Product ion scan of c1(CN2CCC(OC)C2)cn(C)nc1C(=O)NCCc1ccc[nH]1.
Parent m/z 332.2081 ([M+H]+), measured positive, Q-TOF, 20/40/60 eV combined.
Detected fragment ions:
strong (>30%): 332.209 [C17H26N5O2+] 202.099 [C11H12N3O+]
medium (5-30%): 214.099 [C12H12N3O+] 187.076 173.072 [C10H9N2O+] 186.080
weak (<5%): 145.077 [C9H9N2+] 172.060 94.066 [C6H8N+] 158.066 138.067 [C6H8N3O+]
Collision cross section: 177.1
